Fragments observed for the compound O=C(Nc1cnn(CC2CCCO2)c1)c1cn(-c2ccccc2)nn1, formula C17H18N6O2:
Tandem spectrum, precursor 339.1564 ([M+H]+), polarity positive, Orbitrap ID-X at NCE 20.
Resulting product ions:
MZ	71.049	85.065	166.098	227.093	241.109	283.156	311.151	339.156
rel_int	29	37	40	26	46	26	38	100
annotation	C4H7O+	C5H9O+	C8H12N3O+	-	-	-	-	C17H19N6O2+
